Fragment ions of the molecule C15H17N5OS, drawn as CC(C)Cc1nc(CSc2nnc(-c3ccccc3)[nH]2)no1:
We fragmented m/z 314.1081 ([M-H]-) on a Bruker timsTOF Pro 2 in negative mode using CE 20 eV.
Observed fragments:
Dominant | 175.021; 176.029 [C8H6N3S-]
Intermediate | 125.072 [C6H9N2O-]; 147.015; 314.109 [C15H16N5OS-]
Minor | 230.050 [C10H8N5S-]
Collision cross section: 177.7
